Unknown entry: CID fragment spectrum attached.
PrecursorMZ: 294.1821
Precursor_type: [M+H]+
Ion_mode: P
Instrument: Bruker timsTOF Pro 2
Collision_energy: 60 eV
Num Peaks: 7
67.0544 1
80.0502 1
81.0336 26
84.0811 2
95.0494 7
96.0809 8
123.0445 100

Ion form [M+H]+; neutral M computed as 294.1821 - 1.0073 = 293.1748.
A 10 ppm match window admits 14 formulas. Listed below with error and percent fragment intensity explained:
C8H23N9OS +0.7 ppm, 100%
C15H23N3O3 +3.0 ppm, 100%
C10H24ClN7O +5.9 ppm, 77%
Candidate C15H23N3O3 preferred (+3.0 ppm, RDBE 6); candidates such as C8H23N9OS achieve the same coverage only with more heteroatom kinds.
Fragment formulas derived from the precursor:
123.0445 C7H7O2+, loss of C8H17N3O
96.0809 C6H10N+, loss of C9H14N2O3
95.0494 C6H7O+, loss of C9H17N3O2
81.0336 C5H5O+, loss of C10H19N3O2
Fragment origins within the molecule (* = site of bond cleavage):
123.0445 *C(=O)c1cc(C)oc1C
96.0809 *CN1CCC(*)CC1
95.0494 *c1cc(C)oc1C
Structure: CNC(=O)CN1CCC(NC(=O)c2cc(C)oc2C)CC1 (C15H23N3O3).
